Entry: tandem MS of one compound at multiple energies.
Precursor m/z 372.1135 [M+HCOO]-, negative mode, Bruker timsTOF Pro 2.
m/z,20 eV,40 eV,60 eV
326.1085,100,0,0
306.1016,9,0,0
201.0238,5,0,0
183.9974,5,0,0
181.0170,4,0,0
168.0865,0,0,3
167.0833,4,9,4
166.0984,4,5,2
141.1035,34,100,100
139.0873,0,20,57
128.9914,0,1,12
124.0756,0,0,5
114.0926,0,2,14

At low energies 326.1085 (C15H18ClFN3O2-) dominates the spectrum; 141.1035 (C7H13N2O-) does so at high energies.
Q: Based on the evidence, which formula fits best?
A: C15H19ClFN3O2
Q: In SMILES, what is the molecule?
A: CNC(=O)C1CCCC1NC(=O)NCc1ccc(Cl)cc1F
